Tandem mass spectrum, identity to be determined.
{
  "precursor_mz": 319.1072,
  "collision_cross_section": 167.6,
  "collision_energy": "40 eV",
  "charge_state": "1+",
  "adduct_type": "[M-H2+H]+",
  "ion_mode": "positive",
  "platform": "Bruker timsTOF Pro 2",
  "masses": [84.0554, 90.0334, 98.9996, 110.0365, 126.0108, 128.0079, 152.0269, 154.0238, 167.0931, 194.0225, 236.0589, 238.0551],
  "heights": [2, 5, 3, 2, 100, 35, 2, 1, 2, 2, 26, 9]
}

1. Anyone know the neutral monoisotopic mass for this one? 320.1152
2. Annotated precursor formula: C14H16ClN6O+
3. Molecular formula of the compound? C14H17ClN6O
4. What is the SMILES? Cc1nnc2n1CC(C(=O)NCc1ccc(Cl)cn1)N(C)C2
5. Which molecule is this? N-[(5-chloropyridin-2-yl)methyl]-3,7-dimethyl-5H,6H,7H,8H-[1,2,4]triazolo[4,3-a]pyrazine-6-carboxamide
